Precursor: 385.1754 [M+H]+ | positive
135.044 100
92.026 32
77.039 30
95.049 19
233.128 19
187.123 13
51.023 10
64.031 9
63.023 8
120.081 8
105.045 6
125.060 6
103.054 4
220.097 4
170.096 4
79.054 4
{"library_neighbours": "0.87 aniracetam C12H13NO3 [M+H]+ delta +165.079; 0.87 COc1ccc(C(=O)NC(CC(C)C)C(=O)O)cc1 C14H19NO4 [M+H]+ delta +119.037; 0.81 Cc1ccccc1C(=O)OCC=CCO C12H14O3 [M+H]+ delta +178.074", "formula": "C21H24N2O5", "fragments": "233.128 C13H17N2O2+; 135.044 C8H7O2+; 95.049 C6H7O+; 92.026 C6H4O+; 77.039 C6H5+", "diagnostic_ions": "135.044 = methylenedioxybenzyl or methoxybenzoyl; 120.081 = phenylalanine immonium; 77.039 = phenyl", "groups": "carboxylic acid; amide; methoxy; benzene ring", "smiles": "COc1ccc(C(=O)NCCCC(=O)NC(Cc2ccccc2)C(=O)O)cc1", "instrument": "Orbitrap ID-X, MSn scans merged into one pseudo-MS2", "collision_energy": "stepped or merged NCE 20/30/40/60"}
